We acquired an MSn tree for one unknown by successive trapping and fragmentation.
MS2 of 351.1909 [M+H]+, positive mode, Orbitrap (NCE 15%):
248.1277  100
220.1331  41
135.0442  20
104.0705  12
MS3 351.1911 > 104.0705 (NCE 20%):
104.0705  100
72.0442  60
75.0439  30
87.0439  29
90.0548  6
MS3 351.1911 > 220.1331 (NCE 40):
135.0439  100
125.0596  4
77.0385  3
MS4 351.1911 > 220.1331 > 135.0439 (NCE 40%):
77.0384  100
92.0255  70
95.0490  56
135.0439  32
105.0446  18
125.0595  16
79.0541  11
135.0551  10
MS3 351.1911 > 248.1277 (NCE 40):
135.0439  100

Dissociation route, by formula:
C18H27N2O5+ -(C14H17NO3)-> C4H10NO2+
C18H27N2O5+ -(C5H9NO3)-> C13H18NO2+ -(C5H11N)-> C8H7O2+
C18H27N2O5+ -(C4H9NO2)-> C14H18NO3+
FORMULA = C18H26N2O5
SMILES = COC(=O)CCNC(=O)C(CC(C)C)NC(=O)c1ccc(OC)cc1
